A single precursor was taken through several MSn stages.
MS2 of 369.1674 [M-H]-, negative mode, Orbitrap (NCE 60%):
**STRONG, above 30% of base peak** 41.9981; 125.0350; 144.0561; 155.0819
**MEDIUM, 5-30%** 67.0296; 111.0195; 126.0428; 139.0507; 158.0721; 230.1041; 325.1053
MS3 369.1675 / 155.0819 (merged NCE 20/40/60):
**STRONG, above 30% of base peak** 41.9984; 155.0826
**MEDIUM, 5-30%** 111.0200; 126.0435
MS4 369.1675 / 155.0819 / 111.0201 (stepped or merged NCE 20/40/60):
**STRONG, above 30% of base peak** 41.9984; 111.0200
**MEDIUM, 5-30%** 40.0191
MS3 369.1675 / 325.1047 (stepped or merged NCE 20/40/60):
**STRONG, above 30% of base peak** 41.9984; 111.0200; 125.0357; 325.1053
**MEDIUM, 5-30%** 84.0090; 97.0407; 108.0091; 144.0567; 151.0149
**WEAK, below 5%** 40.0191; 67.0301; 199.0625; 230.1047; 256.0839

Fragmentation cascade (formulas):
C18H21N6O3-, minus C11H10N4O gives C7H11N2O2-, minus C3H8 gives C4H3N2O2-
C18H21N6O3-, minus C3H8 gives C15H13N6O3-
Provide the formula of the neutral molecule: C18H22N6O3
Structure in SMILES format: CCC1(CC)NC(=O)N(CC(=O)NCc2ccnc(-n3ccnc3)c2)C1=O
